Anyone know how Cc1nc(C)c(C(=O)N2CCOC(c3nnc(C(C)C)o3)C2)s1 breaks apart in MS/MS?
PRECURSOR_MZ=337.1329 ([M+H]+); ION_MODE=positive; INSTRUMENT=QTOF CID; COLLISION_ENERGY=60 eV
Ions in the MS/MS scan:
112.022 100 C5H6NS+
140.017 71 C6H6NOS+
70.996 22
169.044 8 C7H9N2OS+
225.069 5 C10H13N2O2S+
84.045 3 C4H6NO+
114.038 3 C5H8NS+
Ion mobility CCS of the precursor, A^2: 180.0
